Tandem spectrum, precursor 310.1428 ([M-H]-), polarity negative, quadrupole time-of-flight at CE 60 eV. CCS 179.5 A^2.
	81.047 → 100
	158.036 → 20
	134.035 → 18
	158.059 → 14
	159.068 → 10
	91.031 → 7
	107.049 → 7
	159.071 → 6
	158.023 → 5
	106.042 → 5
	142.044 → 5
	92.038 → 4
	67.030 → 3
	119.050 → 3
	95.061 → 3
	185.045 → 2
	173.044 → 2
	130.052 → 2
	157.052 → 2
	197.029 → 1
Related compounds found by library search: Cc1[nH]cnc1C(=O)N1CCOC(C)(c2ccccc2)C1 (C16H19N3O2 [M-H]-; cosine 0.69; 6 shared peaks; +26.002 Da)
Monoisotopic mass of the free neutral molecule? 311.1495
Molecular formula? C15H17N7O
Propose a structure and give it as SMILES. N(C(=O)N(C)Cc1cnn(C)c1)c1ccc(-n2cccn2)nc1
